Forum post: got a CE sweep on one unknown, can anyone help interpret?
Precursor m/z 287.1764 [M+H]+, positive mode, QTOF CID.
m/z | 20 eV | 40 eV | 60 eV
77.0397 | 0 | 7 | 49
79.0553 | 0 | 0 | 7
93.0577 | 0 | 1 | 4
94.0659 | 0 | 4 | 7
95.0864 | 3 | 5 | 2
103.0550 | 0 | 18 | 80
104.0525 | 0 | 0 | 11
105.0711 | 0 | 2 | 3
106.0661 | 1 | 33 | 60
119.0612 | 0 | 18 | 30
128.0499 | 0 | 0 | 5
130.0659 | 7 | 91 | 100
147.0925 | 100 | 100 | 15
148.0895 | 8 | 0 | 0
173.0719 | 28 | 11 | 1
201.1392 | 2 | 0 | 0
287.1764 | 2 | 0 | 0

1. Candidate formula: C17H22N2O2
2. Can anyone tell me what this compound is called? 3-(2-phenylethyl)-5-[2-(propan-2-yl)oxolan-3-yl]-1,2,4-oxadiazole
3. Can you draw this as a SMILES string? c1cccc(CCc2noc(C3CCOC3C(C)C)n2)c1
